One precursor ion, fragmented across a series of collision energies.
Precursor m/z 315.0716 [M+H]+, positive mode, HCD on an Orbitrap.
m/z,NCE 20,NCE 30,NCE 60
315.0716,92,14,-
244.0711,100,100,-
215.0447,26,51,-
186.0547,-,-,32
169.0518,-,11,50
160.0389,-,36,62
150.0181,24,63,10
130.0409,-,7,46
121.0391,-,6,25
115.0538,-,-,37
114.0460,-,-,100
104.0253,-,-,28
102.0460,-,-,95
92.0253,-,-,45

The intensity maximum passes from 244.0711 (C12H10N3O3+) at low energy to 114.0460 (C9H6+) at high energy.
{"fragments": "244.0711 C12H10N3O3+, 215.0447 C11H7N2O3+, 160.0389 C9H6NO2+, 121.0391 C6H5N2O+, 115.0538 C9H7+, 114.0460 C9H6+", "formula": "C14H10N4O5", "class": "Azolidines / Imidazolidines", "smiles": "O=C1CN(N=Cc2ccc(-c3ccc([N+](=O)[O-])cc3)o2)C(=O)N1", "name": "dantrolene"}
